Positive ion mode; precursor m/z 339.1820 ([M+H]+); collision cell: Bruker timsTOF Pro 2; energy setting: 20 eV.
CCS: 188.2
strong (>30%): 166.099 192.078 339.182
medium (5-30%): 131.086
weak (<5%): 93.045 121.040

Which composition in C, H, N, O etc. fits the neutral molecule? C19H22N4O2
Which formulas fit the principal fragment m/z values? 192.078 C9H10N3O2+, 166.099 C8H12N3O+, 131.086 C10H11+
Give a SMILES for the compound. C1CC1c1ccc(CNC(=O)Nc2ccnc(C(=O)N(C)C)c2)cc1
